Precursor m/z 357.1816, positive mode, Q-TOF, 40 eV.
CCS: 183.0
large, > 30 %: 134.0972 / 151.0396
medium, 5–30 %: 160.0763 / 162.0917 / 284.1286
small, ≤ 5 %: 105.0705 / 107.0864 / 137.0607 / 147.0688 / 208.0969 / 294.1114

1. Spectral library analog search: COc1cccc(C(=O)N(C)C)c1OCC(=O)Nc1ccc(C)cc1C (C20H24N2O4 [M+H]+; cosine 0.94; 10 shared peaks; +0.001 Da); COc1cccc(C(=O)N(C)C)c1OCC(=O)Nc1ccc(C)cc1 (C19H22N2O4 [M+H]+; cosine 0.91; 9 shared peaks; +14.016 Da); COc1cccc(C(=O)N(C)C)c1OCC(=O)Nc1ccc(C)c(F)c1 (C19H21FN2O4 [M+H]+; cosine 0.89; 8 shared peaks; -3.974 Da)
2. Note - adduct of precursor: [M+H]+
3. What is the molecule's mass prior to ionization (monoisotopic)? 356.1736
4. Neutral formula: C20H24N2O4
5. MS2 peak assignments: 284.1286 C17H18NO3+; 208.0969 C11H14NO3+; 162.0917 C10H12NO+; 160.0763 C10H10NO+; 151.0396 C8H7O3+; 147.0688 C9H9NO+; 137.0607 C8H9O2+; 134.0972 C9H12N+
6. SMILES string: CN(C)C(=O)c1cccc(OC)c1OCC(=O)Nc1cccc(C)c1C
